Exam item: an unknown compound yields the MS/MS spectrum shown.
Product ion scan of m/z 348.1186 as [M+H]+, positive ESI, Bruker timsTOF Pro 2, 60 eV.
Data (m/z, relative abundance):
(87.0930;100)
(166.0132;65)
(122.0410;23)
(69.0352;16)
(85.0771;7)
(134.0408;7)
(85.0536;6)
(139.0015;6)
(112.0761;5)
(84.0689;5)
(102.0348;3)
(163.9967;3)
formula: C17H18FN3O2S
smiles: N#Cc1ccc(SCC(=O)N2CCN(C(=O)C3CC3)CC2)c(F)c1
